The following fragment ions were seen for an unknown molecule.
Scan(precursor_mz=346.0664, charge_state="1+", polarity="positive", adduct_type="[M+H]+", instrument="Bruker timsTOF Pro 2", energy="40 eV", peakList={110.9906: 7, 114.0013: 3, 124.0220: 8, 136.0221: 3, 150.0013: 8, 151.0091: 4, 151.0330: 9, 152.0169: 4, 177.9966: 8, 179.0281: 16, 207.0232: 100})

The [M+H]+ assignment implies a neutral mass of 346.0664 - 1.0073 = 345.0591 Da.
Formula: C16H12FN3O3S, +2.3 ppm, RDBE 12 (one of 106 candidates at 10 ppm).
Annotated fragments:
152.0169 C7H6NOS+, loss of C9H7FN2O2
151.0091 C7H5NOS+, loss of C9H8FN2O2
150.0013 C7H4NOS+, loss of C9H9FN2O2
124.0220 C6H6NS+, loss of C10H7FN2O3
114.0013 C4H4NOS+, loss of C12H9FN2O2
Compound: O=C(CNC(=O)c1cnc(-c2ccco2)s1)Nc1ccc(F)cc1; Formula: C16H12FN3O3S
